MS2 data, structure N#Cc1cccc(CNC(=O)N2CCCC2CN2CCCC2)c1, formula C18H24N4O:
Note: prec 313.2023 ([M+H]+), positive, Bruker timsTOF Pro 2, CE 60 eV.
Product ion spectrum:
67.0546 2 C5H7+
72.0813 5 C4H10N+
82.0652 4 C5H8N+
84.0810 86 C5H10N+
89.0388 26 C7H5+
116.0496 100 C8H6N+
CCS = 175.5
